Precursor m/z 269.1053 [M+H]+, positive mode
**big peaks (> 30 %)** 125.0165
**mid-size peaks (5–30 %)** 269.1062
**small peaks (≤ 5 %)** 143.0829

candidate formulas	C13H17ClN2O2 (+0.6 ppm), C6H17ClN8S (-1.9 ppm), C9H15F3N4S (+4.0 ppm); 23 CHNOPSFCl formulas within 10 ppm
formula	C13H17ClN2O2
fragments	143.0829 C6H11N2O2+, 125.0165 C7H6Cl+
smiles	NC1CCN(C(=O)COCc2ccccc2Cl)C1
instrument	Bruker timsTOF Pro 2
collision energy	20 eV
ccs	158.4
